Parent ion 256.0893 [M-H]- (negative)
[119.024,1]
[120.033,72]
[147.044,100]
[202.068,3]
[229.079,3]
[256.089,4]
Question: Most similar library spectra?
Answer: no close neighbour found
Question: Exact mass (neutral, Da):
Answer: 257.0964
Question: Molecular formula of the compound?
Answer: C14H12FN3O
Question: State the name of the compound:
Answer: 5-{[(4-fluorophenyl)methyl]amino}-2-(prop-1-en-2-yl)-1,3-oxazole-4-carbonitrile
Question: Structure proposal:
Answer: C=C(C)c1nc(C#N)c(NCc2ccc(F)cc2)o1
Question: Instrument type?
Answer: Bruker timsTOF Pro 2
Question: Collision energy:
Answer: 20 eV
Question: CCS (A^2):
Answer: 161.0
